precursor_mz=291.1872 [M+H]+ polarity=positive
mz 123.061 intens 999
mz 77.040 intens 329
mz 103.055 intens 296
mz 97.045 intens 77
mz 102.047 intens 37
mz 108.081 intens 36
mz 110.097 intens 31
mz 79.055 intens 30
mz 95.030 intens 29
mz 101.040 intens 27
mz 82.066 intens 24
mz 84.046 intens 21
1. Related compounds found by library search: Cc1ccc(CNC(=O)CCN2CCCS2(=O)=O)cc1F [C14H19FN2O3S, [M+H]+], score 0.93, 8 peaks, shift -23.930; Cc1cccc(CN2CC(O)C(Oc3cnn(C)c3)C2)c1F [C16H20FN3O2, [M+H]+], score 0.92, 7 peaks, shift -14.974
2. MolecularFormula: C17H23FN2O
3. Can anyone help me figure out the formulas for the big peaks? 123.061 C8H8F+, 110.097 C7H12N+, 108.081 C7H10N+, 97.045 C6H6F+
4. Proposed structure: Cc1cc(CNC(=O)C2CC2C2CCNCC2)ccc1F
5. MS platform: Bruker timsTOF Pro 2
6. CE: 60 eV
7. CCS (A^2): 176.2
